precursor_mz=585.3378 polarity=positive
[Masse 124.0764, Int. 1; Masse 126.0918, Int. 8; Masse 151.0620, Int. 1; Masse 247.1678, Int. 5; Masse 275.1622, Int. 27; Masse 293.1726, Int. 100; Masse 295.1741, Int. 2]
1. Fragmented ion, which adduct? [2M+H]+
2. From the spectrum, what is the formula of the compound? C13H20N6O2
3. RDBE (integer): 7
4. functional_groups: amide; lactam
5. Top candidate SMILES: CC(C)N1CCC(NC(=O)c2nc3n(n2)CCCN3)C1=O
6. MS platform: Bruker timsTOF Pro 2
7. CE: 40 eV
8. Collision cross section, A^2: 246.7
